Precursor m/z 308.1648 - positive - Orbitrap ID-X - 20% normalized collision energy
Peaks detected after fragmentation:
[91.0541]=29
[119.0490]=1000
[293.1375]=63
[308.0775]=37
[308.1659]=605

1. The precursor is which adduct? [M+H]+
2. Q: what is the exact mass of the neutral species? 307.1572
3. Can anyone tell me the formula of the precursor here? C20H22NO2+
4. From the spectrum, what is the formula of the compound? C20H21NO2
5. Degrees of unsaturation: 11
6. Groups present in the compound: amide, benzene ring, furan
7. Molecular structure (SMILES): C1CCCC(NC(=O)Cc2coc3ccc4ccccc4c23)C1
